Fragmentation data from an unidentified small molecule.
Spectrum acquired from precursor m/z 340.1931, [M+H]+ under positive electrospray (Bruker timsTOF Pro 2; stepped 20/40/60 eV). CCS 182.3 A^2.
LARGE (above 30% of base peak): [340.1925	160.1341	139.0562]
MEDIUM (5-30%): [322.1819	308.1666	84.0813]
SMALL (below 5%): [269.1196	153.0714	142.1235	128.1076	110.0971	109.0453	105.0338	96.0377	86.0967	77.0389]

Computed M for [M+H]+: 340.1931 - 1.0073 = 339.1858
With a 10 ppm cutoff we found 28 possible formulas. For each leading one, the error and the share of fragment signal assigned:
C18H26FNO4 +3.6 ppm, 100%
C16H23F2N5O -3.7 ppm, 64%
C18H27ClFN3 -5.7 ppm, 58%
m/z 160.1341 unexplained by C16H23F2N5O; explained by C18H26FNO4 as C8H18NO2+.
Record: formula C18H26FNO4; mass accuracy +3.6 ppm; RDBE 6; chosen by fragment support.
Fragment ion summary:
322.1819 C18H25FNO3+, loss of water (H2O)
308.1666 C17H23FNO3+, loss of methanol (CH4O)
160.1341 C8H18NO2+, loss of C10H9FO2
139.0562 C8H8FO+, loss of C10H19NO3
84.0813 C5H10N+, loss of C13H17FO4
Fragment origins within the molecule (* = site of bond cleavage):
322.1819 *C(COC)CN(CC(*)(C)C)C(=O)CCc1ccc(OC)c(F)c1
160.1341 *N1CC(COC)OC(C)(C)C1
139.0562 *Cc1ccc(OC)c(F)c1
Taken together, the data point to COCC1CN(C(=O)CCc2ccc(OC)c(F)c2)CC(C)(C)O1 (C18H26FNO4).
